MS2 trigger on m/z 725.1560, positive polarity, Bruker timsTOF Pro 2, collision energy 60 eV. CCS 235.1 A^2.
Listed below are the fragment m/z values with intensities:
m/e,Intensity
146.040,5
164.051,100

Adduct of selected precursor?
[2M+H]+
Precursor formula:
C34H31F2N4O8S2+
Formula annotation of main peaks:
164.051 C9H7FNO+; 146.040 C9H5FN+
Which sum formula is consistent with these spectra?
C17H15FN2O4S
Ring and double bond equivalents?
11
Groups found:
amide; lactam; sulfone; benzene ring; aryl fluoride
2D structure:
c1cc(F)cc2c1C(C(=O)Nc1ccccc1S(C)(=O)=O)CC(=O)N2
Record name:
7-fluoro-N-(2-methanesulfonylphenyl)-2-oxo-1,2,3,4-tetrahydroquinoline-4-carboxamide
